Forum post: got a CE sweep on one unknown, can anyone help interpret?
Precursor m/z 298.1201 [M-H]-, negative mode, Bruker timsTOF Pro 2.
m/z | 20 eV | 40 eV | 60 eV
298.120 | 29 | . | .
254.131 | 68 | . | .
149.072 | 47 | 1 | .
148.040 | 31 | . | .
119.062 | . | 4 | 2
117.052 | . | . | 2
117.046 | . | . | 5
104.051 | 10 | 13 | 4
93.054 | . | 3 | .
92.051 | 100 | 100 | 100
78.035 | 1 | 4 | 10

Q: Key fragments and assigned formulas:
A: 254.131 C15H16N3O-, 149.072 C8H9N2O-, 148.040 C8H6NO2-, 104.051 C7H6N-, 92.051 C6H6N-
Q: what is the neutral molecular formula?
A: C16H17N3O3
Q: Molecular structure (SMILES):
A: CCc1ccnc(C(=O)NC(Cc2ccncc2)C(=O)O)c1
Q: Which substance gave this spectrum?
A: 2-[(4-ethylpyridin-2-yl)formamido]-3-(pyridin-4-yl)propanoic acid
